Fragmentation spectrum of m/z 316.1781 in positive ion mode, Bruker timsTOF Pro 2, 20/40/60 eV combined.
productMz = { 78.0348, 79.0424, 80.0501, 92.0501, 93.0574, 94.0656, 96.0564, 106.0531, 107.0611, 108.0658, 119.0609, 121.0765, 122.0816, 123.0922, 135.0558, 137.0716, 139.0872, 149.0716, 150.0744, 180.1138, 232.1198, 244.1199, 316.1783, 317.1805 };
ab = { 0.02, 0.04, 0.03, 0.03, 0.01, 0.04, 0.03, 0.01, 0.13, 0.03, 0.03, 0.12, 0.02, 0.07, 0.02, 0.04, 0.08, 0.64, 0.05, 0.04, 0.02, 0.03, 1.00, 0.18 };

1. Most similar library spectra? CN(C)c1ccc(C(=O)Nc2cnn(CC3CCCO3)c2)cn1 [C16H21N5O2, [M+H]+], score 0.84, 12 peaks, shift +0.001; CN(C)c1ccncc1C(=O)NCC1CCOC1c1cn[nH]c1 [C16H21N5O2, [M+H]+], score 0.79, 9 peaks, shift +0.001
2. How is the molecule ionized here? [M+H]+
3. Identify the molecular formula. C16H21N5O2
4. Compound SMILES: CN(C)c1ccncc1C(=O)Nc1cnn(CC2CCCO2)c1
